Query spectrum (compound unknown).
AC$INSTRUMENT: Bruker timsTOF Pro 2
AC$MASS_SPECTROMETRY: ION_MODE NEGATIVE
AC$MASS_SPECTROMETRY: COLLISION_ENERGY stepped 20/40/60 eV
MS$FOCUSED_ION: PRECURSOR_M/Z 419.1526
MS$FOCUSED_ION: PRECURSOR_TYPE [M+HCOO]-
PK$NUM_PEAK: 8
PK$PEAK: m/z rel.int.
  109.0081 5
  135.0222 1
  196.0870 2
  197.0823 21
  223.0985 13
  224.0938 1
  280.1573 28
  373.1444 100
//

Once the [M+HCOO]- adduct is accounted for, M = 419.1526 - 44.9982 = 374.1544 Da.
Of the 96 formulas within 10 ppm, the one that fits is C17H22N6O2S (+5.1 ppm, RDBE 10).
Proposed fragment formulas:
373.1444 C17H21N6O2S-, loss of formic acid from the adduct (CH2O2)
280.1573 C16H18N5-, loss of C2H5NO4S
Each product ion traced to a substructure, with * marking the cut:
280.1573 *NC1CCN(c2nc3cc(C)nn3c3ccccc23)CC1
Everything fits methyl[(1-{2-methylpyrazolo[1,5-a]quinazolin-5-yl}piperidin-4-yl)sulfamoyl]amine, C17H22N6O2S, SMILES CNS(=O)(=O)NC1CCN(c2nc3cc(C)nn3c3ccccc23)CC1.
